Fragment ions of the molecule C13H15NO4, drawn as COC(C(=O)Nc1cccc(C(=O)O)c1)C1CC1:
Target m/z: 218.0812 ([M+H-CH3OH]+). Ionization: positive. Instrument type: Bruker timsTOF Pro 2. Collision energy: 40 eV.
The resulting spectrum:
medium [5-30%]: 75.024 [C6H3+],77.039 [C6H5+],80.051 [C5H6N+],92.050 [C6H6N+],93.034 [C6H5O+],94.065 [C6H8N+],108.046 [C6H6NO+],120.045 [C7H6NO+],127.055,128.050 [C9H6N+],132.044 [C8H6NO+],164.034 [C8H6NO3+],176.035 [C9H6NO3+]. large [30-100%]: 65.039 [C5H5+],90.034 [C6H4N+],121.029 [C7H5O2+],130.065 [C9H8N+],136.040 [C7H6NO2+],144.082 [C10H10N+],148.040 [C8H6NO2+].
